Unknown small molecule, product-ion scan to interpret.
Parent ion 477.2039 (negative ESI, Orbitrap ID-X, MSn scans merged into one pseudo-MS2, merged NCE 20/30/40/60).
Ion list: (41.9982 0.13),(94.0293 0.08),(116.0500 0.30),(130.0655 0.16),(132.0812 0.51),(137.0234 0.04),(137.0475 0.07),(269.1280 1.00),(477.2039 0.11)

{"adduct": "[M-H]-", "neutral_mass": "478.2104", "fragments": "269.1280 C16H17N2O2-, 132.0812 C9H10N-, 116.0500 C8H6N-", "formula": "C27H30N2O6", "smiles": "COc1ccc(CCNC(=O)COc2coc(CN3c4ccccc4CC3C)cc2=O)cc1OC"}
